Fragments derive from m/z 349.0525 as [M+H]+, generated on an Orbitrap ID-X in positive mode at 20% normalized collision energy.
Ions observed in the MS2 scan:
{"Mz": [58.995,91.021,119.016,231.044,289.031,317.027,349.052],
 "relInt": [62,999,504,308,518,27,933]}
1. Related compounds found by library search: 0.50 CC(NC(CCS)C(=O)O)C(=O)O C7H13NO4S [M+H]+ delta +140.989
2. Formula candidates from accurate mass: C15H19Cl2O3P (+1.0 ppm), C15H13ClN4O2S (+1.3 ppm), C14H13N4O3PS (+1.8 ppm), C12H11ClF2N4O4 (+4.4 ppm); 64 CHNOPSFCl formulas within 5 ppm
3. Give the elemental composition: C15H13ClN4O2S
4. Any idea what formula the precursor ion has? C15H14ClN4O2S+
5. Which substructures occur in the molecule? ester; methoxy; thioether; benzene ring; aryl chloride
6. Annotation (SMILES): c1(-c2nnc3ccc(SC(C)C(=O)OC)nn23)ccc(Cl)cc1
